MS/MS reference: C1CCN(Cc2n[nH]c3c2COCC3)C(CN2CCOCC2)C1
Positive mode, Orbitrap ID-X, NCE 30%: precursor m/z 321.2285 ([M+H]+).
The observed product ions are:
x=98.0960 intensity=6 annotation=C6H12N+; x=137.0706 intensity=3 annotation=C7H9N2O+; x=138.0657 intensity=3 annotation=C6H8N3O+; x=140.1179 intensity=3 annotation=C7H14N3+; x=141.1384 intensity=5 annotation=C8H17N2+; x=222.1238 intensity=18 annotation=C11H16N3O2+; x=234.1602 intensity=100 annotation=C13H20N3O+; x=265.1658 intensity=3 annotation=C13H21N4O2+; x=321.2291 intensity=8 annotation=C17H29N4O2+
